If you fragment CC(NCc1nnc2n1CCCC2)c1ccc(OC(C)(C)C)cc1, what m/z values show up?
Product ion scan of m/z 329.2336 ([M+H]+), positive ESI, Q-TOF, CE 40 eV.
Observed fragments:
abundant, 30-100%: 121.065 124.087. less abundant, 5-30%: 93.070 136.087 153.114. low abundance, 0-5%: 77.039 82.040 91.054 103.055.
CCS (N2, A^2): 179.2
